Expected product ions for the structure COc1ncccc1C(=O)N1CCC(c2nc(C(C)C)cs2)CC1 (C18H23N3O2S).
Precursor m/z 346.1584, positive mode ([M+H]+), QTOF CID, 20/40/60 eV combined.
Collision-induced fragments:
below 5%: 106.030, 108.046. 5-30%: 78.035, 80.051. above 30% of base peak: 136.040, 346.159.
CCS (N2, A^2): 175.8
